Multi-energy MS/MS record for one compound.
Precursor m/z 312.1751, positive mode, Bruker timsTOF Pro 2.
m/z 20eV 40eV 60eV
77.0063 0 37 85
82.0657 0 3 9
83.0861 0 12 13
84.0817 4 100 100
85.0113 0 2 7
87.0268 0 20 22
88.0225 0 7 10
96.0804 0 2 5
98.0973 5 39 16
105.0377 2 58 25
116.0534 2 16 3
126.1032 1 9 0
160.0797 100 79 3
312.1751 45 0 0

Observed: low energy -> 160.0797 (C7H14NOS+) base peak; high energy -> 84.0817 (C5H10N+) base peak.
1. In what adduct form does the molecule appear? [M+H]+
2. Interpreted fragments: 160.0797 C7H14NOS+; 116.0534 C5H10NS+; 105.0377 C4H9OS+; 98.0973 C6H12N+; 87.0268 C4H7S+; 84.0817 C5H10N+; 83.0861 C6H11+; 77.0063 C2H5OS+
3. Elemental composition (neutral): C15H25N3O2S
4. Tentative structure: o1nc(CN2CCS(=O)C(C)(C)C2)nc1C1CCCCC1
5. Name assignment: 4-[(5-cyclohexyl-1,2,4-oxadiazol-3-yl)methyl]-2,2-dimethyl-1lambda4-thiomorpholin-1-one
